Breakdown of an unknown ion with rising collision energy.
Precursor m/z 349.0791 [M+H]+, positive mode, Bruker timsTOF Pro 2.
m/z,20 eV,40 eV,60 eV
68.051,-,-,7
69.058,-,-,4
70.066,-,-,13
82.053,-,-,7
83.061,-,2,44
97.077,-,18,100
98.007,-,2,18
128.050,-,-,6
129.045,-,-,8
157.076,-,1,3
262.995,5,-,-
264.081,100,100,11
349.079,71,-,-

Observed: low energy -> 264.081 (C12H14N3O2S+) base peak; high energy -> 97.077 (C5H9N2+) base peak.
fragments	264.081 C12H14N3O2S+, 98.007 C4H4NS+, 97.077 C5H9N2+, 83.061 C4H7N2+, 70.066 C4H8N+
formula	C15H16N4O2S2
name	2-({4-[(1,3-thiazol-2-yl)methyl]piperazin-1-yl}sulfonyl)benzonitrile
smiles	N#Cc1ccccc1S(=O)(=O)N1CCN(Cc2nccs2)CC1
